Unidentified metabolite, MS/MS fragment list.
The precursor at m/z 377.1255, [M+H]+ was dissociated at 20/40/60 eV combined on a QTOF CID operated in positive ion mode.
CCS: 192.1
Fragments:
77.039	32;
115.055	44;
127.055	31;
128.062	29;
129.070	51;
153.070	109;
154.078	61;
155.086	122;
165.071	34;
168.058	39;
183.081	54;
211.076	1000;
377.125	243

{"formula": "C20H16N4O4", "smiles": "Cc1cc(Oc2ccccc2)ccc1-c1nc(-c2cn(C)c(=O)[nH]c2=O)no1"}
